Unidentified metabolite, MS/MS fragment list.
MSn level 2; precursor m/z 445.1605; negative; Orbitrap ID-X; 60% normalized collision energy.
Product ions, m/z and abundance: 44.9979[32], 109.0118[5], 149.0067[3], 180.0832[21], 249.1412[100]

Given [M+HCOO]-, one obtains M = 445.1605 - 44.9982 = 400.1623 Da.
Taking C22H25FN2O2S from the 64 candidates at 5 ppm (+0.5 ppm error, RDBE 11).
Assign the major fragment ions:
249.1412 C14H18FN2O-, loss of C9H8O3S
180.0832 C10H11FNO-, loss of C13H15NO3S
149.0067 C8H5OS-, loss of C15H21FN2O3
109.0118 C6H5S-, loss of C17H21FN2O4
Thus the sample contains N-[(3-FLUOROPHENYL)METHYL]-3-METHYL-1-[2-(PHENYLSULFANYL)ACETYL]PIPERIDINE-3-CARBOXAMIDE (C22H25FN2O2S), drawn as CC1(C(=O)NCc2cccc(F)c2)CCCN(C(=O)CSc2ccccc2)C1.
Stereochemical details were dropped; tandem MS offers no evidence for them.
